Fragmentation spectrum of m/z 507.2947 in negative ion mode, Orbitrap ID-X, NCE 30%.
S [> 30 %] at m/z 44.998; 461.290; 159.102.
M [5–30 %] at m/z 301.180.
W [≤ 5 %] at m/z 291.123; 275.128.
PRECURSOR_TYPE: [M+HCOO]-. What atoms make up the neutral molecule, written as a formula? C27H42O6. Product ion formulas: 461.290 C27H41O6-, 301.180 C19H25O3-, 159.102 C8H15O3-. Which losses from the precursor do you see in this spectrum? CH2O2 (formic acid from the adduct) to 461.290. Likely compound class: Steroids and steroid derivatives. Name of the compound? Podecdysone B. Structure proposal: CC(C)(O)CCC(O)C(C)(O)C1CC=C2C3=C(CCC21C)C1(C)CC(O)C(O)CC1C(=O)C3. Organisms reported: Niedenzuella multiglandulosa.
